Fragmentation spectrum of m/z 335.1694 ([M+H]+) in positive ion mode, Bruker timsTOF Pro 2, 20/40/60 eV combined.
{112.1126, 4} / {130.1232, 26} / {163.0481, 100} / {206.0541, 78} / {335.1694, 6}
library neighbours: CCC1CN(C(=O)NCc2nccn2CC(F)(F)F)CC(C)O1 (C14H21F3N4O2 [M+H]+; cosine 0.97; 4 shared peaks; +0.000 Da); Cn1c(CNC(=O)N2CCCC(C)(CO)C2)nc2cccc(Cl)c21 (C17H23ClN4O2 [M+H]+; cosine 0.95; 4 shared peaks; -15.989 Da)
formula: C14H21F3N4O2
precursor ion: C14H22F3N4O2+
smiles: CC1CN(C(=O)NCc2nccn2CC(F)(F)F)CC(C)(C)O1
